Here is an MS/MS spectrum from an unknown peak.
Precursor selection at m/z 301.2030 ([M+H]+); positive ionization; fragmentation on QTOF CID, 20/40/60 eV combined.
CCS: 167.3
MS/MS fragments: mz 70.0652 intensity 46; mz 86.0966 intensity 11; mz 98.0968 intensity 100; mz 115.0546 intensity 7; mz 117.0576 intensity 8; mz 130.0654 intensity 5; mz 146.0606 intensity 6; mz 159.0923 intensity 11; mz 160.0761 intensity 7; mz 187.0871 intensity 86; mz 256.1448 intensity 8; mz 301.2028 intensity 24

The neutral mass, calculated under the [M+H]+ assumption, is 301.2030 - 1.0073 = 300.1957 Da.
Considering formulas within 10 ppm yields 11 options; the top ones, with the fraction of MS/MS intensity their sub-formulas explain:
C14H25FN4O2 -1.4 ppm, 59%
C17H24N4O +2.4 ppm, 100%
C12H24F4N4 +6.7 ppm, 56%
C10H21FN10 +7.5 ppm, 59%
Since C17H24N4O explains more fragment intensity than any rival, it was chosen (+2.4 ppm, RDBE 8).
Sub-formulas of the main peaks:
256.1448 C15H18N3O+, loss of dimethylamine or ethylamine (C2H7N)
187.0871 C11H11N2O+, loss of C6H14N2
159.0923 C10H11N2+, loss of C7H14N2O
98.0968 C6H12N+, loss of C11H13N3O
86.0966 C5H12N+, loss of C12H13N3O
70.0652 C4H8N+, loss of C13H17N3O
Annotation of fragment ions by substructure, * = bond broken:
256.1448 *C1(CNCc2ccnn2-c2ccccc2OC)CC1
187.0871 *Cc1ccnn1-c1ccccc1OC
159.0923 *Cc1ccnn1-c1ccccc1*
98.0968 *CC1(N(C)C)CC1
Answer: C17H24N4O, COc1ccccc1-n1nccc1CNCC1(N(C)C)CC1
